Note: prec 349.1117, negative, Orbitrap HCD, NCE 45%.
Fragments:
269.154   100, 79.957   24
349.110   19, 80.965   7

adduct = [M-H]-
neutral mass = 350.1188
candidate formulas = C18H22O5S (+0.5 ppm), C17H20FN2O3P (-1.7 ppm), C15H23FO6S (-2.7 ppm), C11H20ClFN8S (-4.1 ppm); 49 CHNOPSFCl formulas within 5 ppm
formula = C18H22O5S
diagnostic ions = 79.957 = SO3 radical anion
groups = ketone; sulfate ester; benzene ring; steroid-type tetracycle
name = Estrone sulfate
smiles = CC12CCC3c4ccc(OS(=O)(=O)O)cc4CCC3C1CCC2=O
main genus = Homo
